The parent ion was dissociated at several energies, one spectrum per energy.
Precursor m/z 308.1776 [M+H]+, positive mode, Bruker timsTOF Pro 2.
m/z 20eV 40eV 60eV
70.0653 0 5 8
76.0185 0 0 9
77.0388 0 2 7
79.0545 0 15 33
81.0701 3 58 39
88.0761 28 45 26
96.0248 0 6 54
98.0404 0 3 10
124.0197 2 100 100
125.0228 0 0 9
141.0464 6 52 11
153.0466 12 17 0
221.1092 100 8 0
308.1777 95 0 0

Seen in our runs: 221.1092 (C12H14FN2O+) tops the low-energy scan, 124.0197 (C6H3FNO+) tops the high-energy scan.
- Which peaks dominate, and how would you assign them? 221.1092 C12H14FN2O+, 153.0466 C7H6FN2O+, 141.0464 C6H6FN2O+, 124.0197 C6H3FNO+, 96.0248 C5H3FN+, 88.0761 C4H10NO+, 81.0701 C6H9+, 79.0545 C6H7+
- Composition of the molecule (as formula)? C16H22FN3O2
- Structure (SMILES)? O=C(NCC1(N2CCOCC2)CCCC1)c1ccncc1F
